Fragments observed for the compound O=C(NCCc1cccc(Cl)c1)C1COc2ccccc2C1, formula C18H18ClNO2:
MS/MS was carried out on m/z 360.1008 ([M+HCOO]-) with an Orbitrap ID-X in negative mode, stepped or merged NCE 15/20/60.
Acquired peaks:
- [44.998,1.00]
- [314.095,0.26]
- [133.065,0.09]
- [176.072,0.03]
